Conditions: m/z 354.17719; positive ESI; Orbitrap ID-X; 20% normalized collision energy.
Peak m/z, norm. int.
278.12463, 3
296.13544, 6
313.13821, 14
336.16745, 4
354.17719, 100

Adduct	[M+H]+
Formula	C15H23N5O5
Smiles	C=CCOCC(O)Cn1c(NCC(C)O)nc2c1c(=O)[nH]c(=O)n2C
